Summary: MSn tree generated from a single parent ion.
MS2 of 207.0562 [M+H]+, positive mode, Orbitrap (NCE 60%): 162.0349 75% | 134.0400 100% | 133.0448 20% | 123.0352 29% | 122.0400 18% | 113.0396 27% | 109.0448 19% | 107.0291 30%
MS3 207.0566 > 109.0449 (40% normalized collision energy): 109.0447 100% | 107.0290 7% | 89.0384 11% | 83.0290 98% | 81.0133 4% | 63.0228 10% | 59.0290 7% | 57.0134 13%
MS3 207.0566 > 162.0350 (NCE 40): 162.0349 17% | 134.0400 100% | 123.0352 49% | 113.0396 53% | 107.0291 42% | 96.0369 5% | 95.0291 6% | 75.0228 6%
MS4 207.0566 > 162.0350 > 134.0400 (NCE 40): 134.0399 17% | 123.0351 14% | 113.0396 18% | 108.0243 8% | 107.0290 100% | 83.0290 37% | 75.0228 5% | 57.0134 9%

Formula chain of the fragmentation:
C10H8FN2O2+ -(CH3NO)-> C9H5FNO+ -(CO)-> C8H5FN+
formula	C10H7FN2O2
smiles	O=C(O)c1cn[nH]c1-c1ccc(F)cc1
